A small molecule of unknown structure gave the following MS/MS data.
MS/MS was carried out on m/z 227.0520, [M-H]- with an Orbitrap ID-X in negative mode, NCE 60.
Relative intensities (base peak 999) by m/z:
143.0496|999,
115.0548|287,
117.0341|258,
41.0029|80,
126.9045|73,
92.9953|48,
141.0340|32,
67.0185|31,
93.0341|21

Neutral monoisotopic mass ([M-H]-): 227.0520 + 1.0073 = 228.0593 Da
Of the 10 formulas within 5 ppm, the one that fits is C11H10F2O3 (-2.3 ppm, RDBE 6).
Sub-formulas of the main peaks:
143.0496 C10H7O-, loss of CH2F2O2
141.0340 C10H5O-, loss of CH4F2O2
117.0341 C8H5O-, loss of C3H4F2O2
115.0548 C9H7-, loss of C2H2F2O3
67.0185 C4H3O-, loss of C7H6F2O2
41.0029 C2HO-, loss of C9H8F2O2
Note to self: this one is O=C(O)C1Cc2ccccc2OC1C(F)F, C11H10F2O3.
